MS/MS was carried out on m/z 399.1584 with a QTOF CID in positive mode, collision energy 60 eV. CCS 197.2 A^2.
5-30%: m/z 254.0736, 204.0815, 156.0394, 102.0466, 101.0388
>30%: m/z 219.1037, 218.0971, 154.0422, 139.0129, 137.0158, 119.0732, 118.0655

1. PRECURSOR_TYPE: [M+H]+
2. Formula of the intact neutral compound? C21H23ClN4O2
3. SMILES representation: NC(=O)NCCCC(=O)NCC(c1ccccc1Cl)c1c[nH]c2ccccc12
